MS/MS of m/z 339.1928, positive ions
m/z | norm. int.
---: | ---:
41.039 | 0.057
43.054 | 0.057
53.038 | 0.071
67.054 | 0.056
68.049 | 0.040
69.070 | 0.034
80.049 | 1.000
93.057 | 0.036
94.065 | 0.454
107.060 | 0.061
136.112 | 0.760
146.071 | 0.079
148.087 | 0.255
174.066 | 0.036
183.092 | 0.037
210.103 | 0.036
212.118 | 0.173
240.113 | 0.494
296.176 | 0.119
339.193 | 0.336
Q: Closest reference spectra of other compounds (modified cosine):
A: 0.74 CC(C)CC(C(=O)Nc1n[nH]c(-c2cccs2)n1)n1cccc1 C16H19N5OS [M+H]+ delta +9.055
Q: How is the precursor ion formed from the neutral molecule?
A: [M+H]+
Q: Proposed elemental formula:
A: C18H22N6O
Q: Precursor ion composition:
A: C18H23N6O+
Q: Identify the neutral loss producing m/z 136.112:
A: C9H9N5O
Q: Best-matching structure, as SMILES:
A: c1c(NC(=O)C(CC(C)C)n2cccc2)cccc1-n1nnnc1C
Q: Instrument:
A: Orbitrap ID-X, MSn scans merged into one pseudo-MS2
Q: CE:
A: stepped or merged NCE 20/30/40/60
